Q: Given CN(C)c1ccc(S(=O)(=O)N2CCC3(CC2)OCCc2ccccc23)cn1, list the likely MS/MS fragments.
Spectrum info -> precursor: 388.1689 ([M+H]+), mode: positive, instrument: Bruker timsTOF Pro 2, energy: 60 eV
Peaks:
147.0812 | 21 [C10H11O+],
139.0874 | 60,
137.0717 | 52,
129.0706 | 7 [C10H9+],
122.0845 | 100 [C7H10N2+],
121.0768 | 68 [C7H9N2+],
111.0922 | 11,
110.0606 | 12 [C6H8NO+],
109.0763 | 27 [C6H9N2+],
108.0689 | 31 [C6H8N2+],
107.0612 | 26 [C6H7N2+],
94.0657 | 48 [C6H8N+],
93.0580 | 8 [C6H7N+],
82.0662 | 19 [C5H8N+],
80.0504 | 24 [C5H6N+],
79.0427 | 16 [C5H5N+]
Collision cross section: 199.8
